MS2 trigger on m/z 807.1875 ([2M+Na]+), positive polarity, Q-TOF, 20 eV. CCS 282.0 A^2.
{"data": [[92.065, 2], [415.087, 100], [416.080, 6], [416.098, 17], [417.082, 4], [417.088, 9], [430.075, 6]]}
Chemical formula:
C17H20N4O3S2
Which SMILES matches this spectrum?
COc1ccc(S(=O)(=O)NC(CCSC)c2nnc3ccccn23)cc1
